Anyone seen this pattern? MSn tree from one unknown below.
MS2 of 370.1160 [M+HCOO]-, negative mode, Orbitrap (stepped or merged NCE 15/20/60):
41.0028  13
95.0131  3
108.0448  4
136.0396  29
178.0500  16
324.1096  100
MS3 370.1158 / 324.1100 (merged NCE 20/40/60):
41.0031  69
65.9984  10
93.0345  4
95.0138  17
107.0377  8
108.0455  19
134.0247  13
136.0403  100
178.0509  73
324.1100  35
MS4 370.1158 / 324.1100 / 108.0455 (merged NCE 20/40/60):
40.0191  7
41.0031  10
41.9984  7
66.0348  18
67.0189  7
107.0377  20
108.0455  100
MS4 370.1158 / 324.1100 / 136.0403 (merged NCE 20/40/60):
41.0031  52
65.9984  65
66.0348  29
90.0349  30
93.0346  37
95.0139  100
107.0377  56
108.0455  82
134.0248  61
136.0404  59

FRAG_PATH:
C17H16N5O5-, minus CH2O2 gives C16H14N5O3-, minus C10H8N4O2 gives C6H6NO-
C17H16N5O5-, minus CH2O2 gives C16H14N5O3-, minus C9H8N4O gives C7H6NO2-
FORMULA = C16H15N5O3
SMILES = O=C(CCNc1cnc2cnccn12)Nc1ccc2c(c1)OCO2
NAME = N-(2H-1,3-BENZODIOXOL-5-YL)-3-({IMIDAZO[1,2-A]PYRAZIN-3-YL}AMINO)PROPANAMIDE
